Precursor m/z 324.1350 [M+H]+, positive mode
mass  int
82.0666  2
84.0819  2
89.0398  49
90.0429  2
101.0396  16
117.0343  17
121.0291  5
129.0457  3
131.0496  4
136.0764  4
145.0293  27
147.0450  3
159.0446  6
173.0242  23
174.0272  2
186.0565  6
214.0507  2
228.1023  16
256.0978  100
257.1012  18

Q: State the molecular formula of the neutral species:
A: C18H17N3O3
Q: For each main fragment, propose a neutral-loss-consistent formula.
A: 256.0978 C15H14NO3+, 228.1023 C14H14NO2+, 186.0565 C11H8NO2+, 173.0242 C10H5O3+, 145.0293 C9H5O2+, 131.0496 C9H7O+, 117.0343 C8H5O+, 101.0396 C8H5+
Q: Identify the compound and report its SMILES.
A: O=C(c1cc(=O)c2ccccc2o1)N1CCCC1Cn1cccn1
Q: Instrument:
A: Bruker timsTOF Pro 2
Q: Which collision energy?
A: 40 eV
Q: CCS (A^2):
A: 178.9
